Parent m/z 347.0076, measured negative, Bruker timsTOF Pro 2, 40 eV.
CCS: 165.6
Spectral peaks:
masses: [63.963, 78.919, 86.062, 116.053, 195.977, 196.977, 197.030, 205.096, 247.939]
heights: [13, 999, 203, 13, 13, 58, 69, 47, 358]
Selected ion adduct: [M-H]-. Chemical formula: C12H17BrN2O3S. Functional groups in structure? amide; aniline nitrogen; benzene ring; aryl bromide. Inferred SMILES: CC(C)(CNc1c(Br)cccc1S(C)(=O)=O)C(N)=O. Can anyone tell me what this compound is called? 3-[(2-bromo-6-methanesulfonylphenyl)amino]-2,2-dimethylpropanamide.
